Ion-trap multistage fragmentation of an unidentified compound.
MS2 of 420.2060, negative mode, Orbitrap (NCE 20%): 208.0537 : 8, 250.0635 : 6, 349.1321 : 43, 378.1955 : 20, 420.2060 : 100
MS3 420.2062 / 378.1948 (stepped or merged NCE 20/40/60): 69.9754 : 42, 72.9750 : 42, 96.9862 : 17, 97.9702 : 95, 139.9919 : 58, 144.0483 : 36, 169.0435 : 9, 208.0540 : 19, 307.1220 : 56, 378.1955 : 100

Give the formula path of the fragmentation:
C20H30N5O3S-, minus C2H2O gives C18H28N5O2S-
Which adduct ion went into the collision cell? [M-H]-. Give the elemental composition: C20H31N5O3S. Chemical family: Organic nitrogen compounds > Organonitrogen compounds > N-arylamides. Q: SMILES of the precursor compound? O=C(NCCCC)C1CCN(c2nc(NC(C)=O)c(C(=O)N3CCCC3)s2)CC1. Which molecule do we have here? N-BUTYL-1-[4-ACETAMIDO-5-(PYRROLIDINE-1-CARBONYL)-1,3-THIAZOL-2-YL]PIPERIDINE-4-CARBOXAMIDE.
